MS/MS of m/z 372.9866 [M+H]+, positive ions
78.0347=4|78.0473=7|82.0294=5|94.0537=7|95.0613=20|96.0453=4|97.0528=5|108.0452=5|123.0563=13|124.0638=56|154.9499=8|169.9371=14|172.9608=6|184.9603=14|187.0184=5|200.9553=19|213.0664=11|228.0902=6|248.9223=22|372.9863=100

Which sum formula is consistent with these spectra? C13H13BrN2O4S
Connectivity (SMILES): COc1ccnc(NS(=O)(=O)c2ccc(OC)cc2Br)c1
Instrument: Bruker timsTOF Pro 2
Which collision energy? 20/40/60 eV combined
Collision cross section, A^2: 245.8
